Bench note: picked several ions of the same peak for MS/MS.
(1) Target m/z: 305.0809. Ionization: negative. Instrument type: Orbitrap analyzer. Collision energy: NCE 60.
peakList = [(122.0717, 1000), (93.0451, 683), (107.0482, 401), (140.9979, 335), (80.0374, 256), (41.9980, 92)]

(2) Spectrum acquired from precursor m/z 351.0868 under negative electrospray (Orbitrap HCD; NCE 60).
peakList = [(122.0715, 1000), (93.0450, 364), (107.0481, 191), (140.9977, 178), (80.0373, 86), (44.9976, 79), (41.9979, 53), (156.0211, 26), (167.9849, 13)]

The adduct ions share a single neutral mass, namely 306.0882 from 305.0809 as [M-H]-, 306.0886 from 351.0868 as [M+HCOO]-.
Best-fit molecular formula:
C14H15ClN4O2
MS2 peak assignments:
from the [M-H]- precursor, 107.0482 C5H5N3-; 93.0451 C5H5N2-; 80.0374 C4H4N2-; 41.9980 CNO-
Structure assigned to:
N-(5-CHLORO-2-METHOXYPHENYL)-1H,4H,5H,6H,7H-IMIDAZO[4,5-C]PYRIDINE-5-CARBOXAMIDE
Canonical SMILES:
COc1ccc(Cl)cc1NC(=O)N1CCc2nc[nH]c2C1
